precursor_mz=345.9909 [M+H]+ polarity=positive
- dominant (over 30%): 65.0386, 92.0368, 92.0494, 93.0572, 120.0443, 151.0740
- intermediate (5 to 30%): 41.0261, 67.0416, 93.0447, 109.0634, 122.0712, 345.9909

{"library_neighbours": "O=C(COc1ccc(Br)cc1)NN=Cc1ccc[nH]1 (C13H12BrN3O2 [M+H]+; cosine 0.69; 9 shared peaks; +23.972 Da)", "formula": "C13H10Cl3N3O2", "fragments": "151.0740 C7H9N3O+, 93.0447 C5H5N2+, 92.0368 C5H4N2+", "smiles": "O=C(COc1c(Cl)cc(Cl)cc1Cl)NN=Cc1ccc[nH]1", "instrument": "Orbitrap ID-X, MSn scans merged into one pseudo-MS2", "collision_energy": "stepped or merged NCE 20/30/40/60"}
